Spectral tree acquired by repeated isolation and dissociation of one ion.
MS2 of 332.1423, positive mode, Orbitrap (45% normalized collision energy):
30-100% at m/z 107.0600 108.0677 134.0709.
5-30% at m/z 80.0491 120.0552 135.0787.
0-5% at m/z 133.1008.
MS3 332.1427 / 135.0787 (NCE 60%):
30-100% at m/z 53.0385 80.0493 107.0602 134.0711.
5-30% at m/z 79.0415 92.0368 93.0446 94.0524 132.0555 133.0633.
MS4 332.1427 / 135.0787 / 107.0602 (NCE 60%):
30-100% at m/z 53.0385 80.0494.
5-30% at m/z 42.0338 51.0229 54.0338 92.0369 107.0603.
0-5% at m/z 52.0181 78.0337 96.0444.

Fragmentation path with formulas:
C17H22N3O2S+, minus C10H13O2S gives C7H9N3+, minus CH2N gives C6H7N2+
Question: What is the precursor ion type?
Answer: [M+H]+
Question: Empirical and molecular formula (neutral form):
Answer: C17H21N3O2S
Question: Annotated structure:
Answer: Cc1cc(C)c(C)c(S(=O)(=O)N2CCc3ncncc3C2)c1C
